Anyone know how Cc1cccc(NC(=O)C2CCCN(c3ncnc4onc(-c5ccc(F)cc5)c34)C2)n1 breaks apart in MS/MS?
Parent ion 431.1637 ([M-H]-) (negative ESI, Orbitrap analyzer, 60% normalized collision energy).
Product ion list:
big peaks [> 30 %] at m/z 107.0608 [C6H7N2-], 229.0523.
mid-size peaks [5–30 %] at m/z 158.0403, 186.0464 [C10H5FN3-], 228.0444, 255.0680, 297.1147.
small peaks [≤ 5 %] at m/z 66.0343 [C4H4N-], 241.0524, 311.0941.
